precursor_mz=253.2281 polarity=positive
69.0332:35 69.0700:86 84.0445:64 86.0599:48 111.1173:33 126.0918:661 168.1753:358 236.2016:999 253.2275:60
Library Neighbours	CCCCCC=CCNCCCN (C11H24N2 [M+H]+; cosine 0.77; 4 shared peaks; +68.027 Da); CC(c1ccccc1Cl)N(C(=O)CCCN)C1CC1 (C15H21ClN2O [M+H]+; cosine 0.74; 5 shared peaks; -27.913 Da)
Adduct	[M+H]+
Neutral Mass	252.2202
Formula	C15H28N2O
Fragments	236.2016 C15H26NO+; 168.1753 C11H22N+; 126.0918 C7H12NO+
Groups	amide; primary amine
Smiles	CCC1CCC(N(C(=O)CCCN)C2CC2)CC1
Name	4-amino-N-cyclopropyl-N-(4-ethylcyclohexyl)butanamide
Instrument	Bruker timsTOF Pro 2
Collision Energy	20/40/60 eV combined
Ccs	169.6
